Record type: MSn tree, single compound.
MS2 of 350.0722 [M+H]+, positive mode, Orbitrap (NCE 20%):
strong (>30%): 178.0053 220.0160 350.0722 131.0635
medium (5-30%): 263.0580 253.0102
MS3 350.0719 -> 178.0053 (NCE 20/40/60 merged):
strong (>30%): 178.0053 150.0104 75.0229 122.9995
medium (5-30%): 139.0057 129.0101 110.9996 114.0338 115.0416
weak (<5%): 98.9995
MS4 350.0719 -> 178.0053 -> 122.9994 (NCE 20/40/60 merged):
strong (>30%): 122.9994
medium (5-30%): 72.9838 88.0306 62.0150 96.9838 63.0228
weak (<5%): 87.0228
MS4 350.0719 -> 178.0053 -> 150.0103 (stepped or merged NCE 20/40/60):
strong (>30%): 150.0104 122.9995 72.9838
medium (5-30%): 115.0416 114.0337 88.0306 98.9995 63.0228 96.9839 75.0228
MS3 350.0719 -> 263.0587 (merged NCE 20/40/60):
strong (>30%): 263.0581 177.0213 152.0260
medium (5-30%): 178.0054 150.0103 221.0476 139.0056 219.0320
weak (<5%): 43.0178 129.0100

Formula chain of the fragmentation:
C16H17ClN3O2S+ -(C7H12N2OS)-> C9H5ClNO+ -(C2HNO)-> C7H4Cl+
C16H17ClN3O2S+ -(C7H12N2OS)-> C9H5ClNO+ -(CO)-> C8H5ClN+
C16H17ClN3O2S+ -(C3H5NS)-> C13H12ClN2O2+
Formula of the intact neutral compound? C16H16ClN3O2S
Which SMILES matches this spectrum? CCSC1=NCCN1C(=O)c1c(-c2ccccc2Cl)noc1C
